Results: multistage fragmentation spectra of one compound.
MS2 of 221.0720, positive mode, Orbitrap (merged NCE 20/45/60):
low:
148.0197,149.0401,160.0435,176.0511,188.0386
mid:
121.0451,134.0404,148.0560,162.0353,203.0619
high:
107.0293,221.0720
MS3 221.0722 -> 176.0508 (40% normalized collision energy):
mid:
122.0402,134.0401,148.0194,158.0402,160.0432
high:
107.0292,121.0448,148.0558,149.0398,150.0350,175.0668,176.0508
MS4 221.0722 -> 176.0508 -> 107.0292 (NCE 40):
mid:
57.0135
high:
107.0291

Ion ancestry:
C11H10FN2O2+ -(CH3NO)-> C10H7FNO+ -(C3H3NO)-> C7H4F+
Question: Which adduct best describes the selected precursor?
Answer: [M+H]+
Question: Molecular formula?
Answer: C11H9FN2O2
Question: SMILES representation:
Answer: Cn1cncc1-c1cc(F)ccc1C(=O)O
